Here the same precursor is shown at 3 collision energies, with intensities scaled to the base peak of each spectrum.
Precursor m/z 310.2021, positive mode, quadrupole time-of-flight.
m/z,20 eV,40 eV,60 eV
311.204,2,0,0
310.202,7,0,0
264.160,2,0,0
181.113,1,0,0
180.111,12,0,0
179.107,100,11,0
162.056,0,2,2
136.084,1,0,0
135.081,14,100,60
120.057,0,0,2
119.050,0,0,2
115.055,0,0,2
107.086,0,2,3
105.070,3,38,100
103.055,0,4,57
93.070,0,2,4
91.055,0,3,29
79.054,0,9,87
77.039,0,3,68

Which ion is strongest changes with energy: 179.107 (C11H15O2+) at the low end, 105.070 (C8H9+) at the high end.
Adduct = [M+H]+
Fragments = 179.107 C11H15O2+, 135.081 C9H11O+, 105.070 C8H9+, 103.055 C8H7+, 91.055 C7H7+, 79.054 C6H7+, 77.039 C6H5+
Formula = C17H27NO4
Smiles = CCOCc1cc(CN2CC(OC)CC2CO)ccc1OC
